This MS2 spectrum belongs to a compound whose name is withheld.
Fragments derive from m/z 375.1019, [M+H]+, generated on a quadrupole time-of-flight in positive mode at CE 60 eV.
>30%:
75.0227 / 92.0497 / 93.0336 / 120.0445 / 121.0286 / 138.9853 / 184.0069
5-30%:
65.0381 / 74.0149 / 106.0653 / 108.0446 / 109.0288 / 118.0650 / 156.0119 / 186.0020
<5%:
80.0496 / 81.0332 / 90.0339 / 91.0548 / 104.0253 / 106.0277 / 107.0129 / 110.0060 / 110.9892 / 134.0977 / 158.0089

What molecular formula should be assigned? C18H18N2O5S
What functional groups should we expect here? ester, amide, sulfonamide, benzene ring
Tentative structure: NS(=O)(=O)c1ccc(C(=O)OCC(=O)N2CCCc3ccccc32)cc1
